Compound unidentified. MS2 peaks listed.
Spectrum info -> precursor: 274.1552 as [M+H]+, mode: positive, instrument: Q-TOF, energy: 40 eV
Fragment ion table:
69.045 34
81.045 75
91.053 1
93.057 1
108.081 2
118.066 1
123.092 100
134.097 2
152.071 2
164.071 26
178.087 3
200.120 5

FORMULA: C15H19N3O2
SMILES: c1(C(=O)O)cc(C)cc(NC(C)CCn2cccn2)c1
